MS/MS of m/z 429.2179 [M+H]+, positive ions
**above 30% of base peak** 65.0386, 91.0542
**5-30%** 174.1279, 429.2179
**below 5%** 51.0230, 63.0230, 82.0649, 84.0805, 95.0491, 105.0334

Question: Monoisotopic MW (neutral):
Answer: 428.2100
Question: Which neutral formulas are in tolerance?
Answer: C27H28N2O3 (+1.5 ppm), C26H33ClO3 (-2.8 ppm), C22H28F4N2O2 (+4.5 ppm); 61 CHNOPSFCl formulas within 5 ppm
Question: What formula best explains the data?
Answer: C27H28N2O3
Question: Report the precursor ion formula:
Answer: C27H29N2O3+
Question: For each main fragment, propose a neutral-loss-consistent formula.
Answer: 174.1279 C12H16N+, 95.0491 C6H7O+, 91.0542 C7H7+, 82.0649 C5H8N+, 65.0386 C5H5+, 63.0230 C5H3+, 51.0230 C4H3+
Question: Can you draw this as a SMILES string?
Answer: O=C(COc1ccc(C(=O)c2ccccc2)cc1)NC1CCN(Cc2ccccc2)CC1
Question: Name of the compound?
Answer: AdipoRon
Question: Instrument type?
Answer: Orbitrap ID-X, MSn scans merged into one pseudo-MS2
Question: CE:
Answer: merged NCE 20/40/45/60
